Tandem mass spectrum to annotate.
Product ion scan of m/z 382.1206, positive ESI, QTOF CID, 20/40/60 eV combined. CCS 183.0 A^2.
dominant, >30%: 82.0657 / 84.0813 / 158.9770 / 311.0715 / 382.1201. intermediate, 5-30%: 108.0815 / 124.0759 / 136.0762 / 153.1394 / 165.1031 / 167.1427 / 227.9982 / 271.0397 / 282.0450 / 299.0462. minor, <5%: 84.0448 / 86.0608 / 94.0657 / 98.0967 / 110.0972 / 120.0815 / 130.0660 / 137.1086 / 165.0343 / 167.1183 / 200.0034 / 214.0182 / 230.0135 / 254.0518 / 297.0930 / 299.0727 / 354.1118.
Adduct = [M+H]+
Formula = C17H21Cl2N5O
Smiles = Cc1c(C(=O)N(C)Cc2ccc(Cl)c(Cl)c2)nnn1C1CCNCC1
Name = N-[(3,4-dichlorophenyl)methyl]-N,5-dimethyl-1-(piperidin-4-yl)-1H-1,2,3-triazole-4-carboxamide
